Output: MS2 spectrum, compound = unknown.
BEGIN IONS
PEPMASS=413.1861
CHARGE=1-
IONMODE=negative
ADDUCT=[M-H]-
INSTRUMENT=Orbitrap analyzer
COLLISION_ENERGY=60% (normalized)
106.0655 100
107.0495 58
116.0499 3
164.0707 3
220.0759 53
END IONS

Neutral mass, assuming [M-H]-: 413.1861 + 1.0073 = 414.1934 Da.
58 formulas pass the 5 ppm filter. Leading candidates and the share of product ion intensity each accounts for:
C20H27N6O2P +0.2 ppm, 100%
C21H27ClN6O -0.3 ppm, 100%
C19H23FN8O2 +1.4 ppm, 100%
C26H26N2O3 -2.3 ppm, 100%
Rather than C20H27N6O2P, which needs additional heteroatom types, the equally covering C26H26N2O3 is selected (-2.3 ppm, RDBE 15).
Candidate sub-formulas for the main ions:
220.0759 C15H10NO-, loss of C11H15NO2
164.0707 C9H10NO2-, loss of C17H15NO
116.0499 C8H6N-, loss of C18H19NO3
107.0495 C7H7O-, loss of C19H18N2O2
106.0655 C7H8N-, loss of C19H17NO3
Give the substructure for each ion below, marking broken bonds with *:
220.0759 *Oc1ccc(C(*)c2c[nH]c3ccccc23)cc1
164.0707 *NC(=O)COc1ccccc1C
116.0499 *c1c[nH]c2ccccc12
Annotated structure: N-[2-(1H-indol-3-yl)-2-(4-methoxyphenyl)ethyl]-2-(2-methylphenoxy)acetamide (C26H26N2O3), COc1ccc(C(CNC(=O)COc2ccccc2C)c2c[nH]c3ccccc23)cc1
Isomers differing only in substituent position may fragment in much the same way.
